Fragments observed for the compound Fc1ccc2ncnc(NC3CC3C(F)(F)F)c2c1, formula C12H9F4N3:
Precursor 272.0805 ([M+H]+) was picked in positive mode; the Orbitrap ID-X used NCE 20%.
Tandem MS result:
m/z:232.0681 | h:9.0 | ann:C12H8F2N3+
m/z:252.0741 | h:11.7 | ann:C12H9F3N3+
m/z:272.0804 | h:100.0 | ann:C12H10F4N3+
